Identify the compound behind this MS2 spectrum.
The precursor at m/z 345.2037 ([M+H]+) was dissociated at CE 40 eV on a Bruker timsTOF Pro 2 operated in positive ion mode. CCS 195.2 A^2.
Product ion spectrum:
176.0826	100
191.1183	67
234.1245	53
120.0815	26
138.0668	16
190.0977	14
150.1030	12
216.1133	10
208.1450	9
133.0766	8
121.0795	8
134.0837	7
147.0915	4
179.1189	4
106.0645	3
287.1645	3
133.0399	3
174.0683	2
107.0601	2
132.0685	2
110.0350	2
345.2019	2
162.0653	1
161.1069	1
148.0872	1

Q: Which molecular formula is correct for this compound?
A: C17H24N6O2
Q: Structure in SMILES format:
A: CCn1cc(NC(=O)NCc2ccc(N3CCOC(C)C3)nc2)cn1
